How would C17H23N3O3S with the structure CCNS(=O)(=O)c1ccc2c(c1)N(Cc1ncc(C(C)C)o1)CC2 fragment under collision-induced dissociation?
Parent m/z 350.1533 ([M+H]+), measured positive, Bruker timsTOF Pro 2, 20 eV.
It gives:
305.0962 ... 100 = C15H17N2O3S+ / 124.0761 ... 41 = C7H10NO+ / 241.1345 ... 27 = C15H17N2O+ / 239.0858 ... 26 = C11H15N2O2S+ / 350.1541 ... 14 = C17H24N3O3S+ / 125.0742 ... 10 / 113.0715 ... 4
CCS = 182.7
